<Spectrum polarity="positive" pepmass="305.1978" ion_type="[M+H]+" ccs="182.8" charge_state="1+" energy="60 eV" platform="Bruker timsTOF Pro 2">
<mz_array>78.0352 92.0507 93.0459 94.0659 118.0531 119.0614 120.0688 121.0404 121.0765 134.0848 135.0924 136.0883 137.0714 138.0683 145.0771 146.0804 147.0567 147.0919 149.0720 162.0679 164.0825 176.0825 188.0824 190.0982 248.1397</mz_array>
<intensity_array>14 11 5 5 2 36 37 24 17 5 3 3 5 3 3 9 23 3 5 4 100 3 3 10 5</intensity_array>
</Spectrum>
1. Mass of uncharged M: 304.1899
2. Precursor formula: C16H25N4O2+
3. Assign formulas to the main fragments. 164.0825 C8H10N3O+, 147.0567 C8H7N2O+, 121.0404 C6H5N2O+, 120.0688 C7H8N2+, 119.0614 C7H7N2+
4. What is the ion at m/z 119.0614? C7H7N2+
5. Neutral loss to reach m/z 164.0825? C8H15NO
6. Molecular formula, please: C16H24N4O2
7. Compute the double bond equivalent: 7
8. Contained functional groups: amide, tertiary amine, pyridine, piperazine
9. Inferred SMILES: CN1CCN(c2cc(C(=O)NC3CCCOC3)ccn2)CC1
